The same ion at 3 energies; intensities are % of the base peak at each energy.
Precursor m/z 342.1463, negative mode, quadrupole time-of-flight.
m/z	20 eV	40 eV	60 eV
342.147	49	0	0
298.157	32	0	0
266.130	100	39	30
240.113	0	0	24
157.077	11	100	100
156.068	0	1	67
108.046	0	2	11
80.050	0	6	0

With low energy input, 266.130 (C16H16N3O-) is the prominent product ion; with high energy input, 157.077 (C10H9N2-) is.
Which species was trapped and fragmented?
[M-H]-
MS2 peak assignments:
298.157 C17H20N3O2-, 266.130 C16H16N3O-, 240.113 C14H14N3O-, 157.077 C10H9N2-, 156.068 C7H10NO3-, 108.046 C6H6NO-
Which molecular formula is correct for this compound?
C18H21N3O4
Connectivity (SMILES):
O=C(c1ccc2nc(C)c(C)nc2c1)N1CCC(COC)(C(=O)O)C1
